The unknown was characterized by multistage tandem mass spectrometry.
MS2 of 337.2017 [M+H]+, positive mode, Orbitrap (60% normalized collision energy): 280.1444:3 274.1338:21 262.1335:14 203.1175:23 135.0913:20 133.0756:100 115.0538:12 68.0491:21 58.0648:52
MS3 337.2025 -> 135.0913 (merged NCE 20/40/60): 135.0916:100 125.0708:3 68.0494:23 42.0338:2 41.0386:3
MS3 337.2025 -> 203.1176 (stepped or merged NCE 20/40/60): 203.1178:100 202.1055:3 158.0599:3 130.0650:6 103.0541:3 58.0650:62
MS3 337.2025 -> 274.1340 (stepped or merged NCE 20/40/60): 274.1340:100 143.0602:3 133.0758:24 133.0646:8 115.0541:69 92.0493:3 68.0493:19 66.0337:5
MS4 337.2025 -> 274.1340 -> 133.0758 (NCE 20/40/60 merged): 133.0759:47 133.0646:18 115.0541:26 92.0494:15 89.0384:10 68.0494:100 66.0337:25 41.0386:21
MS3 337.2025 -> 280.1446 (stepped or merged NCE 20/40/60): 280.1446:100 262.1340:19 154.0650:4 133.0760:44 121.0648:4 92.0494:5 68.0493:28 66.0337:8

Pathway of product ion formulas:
C20H25N4O+ -(C12H14N2O)-> C8H11N2+
C20H25N4O+ -(C8H10N2)-> C12H15N2O+
C20H25N4O+ -(C2H9NO)-> C18H16N3+ -(C10H7N)-> C8H9N2+
C20H25N4O+ -(C3H7N)-> C17H18N3O+
Formula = C20H24N4O
Smiles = c1(NC(=O)c2cc(C)nc(C3CC3)n2)cccc2c1CCN(CC)C2
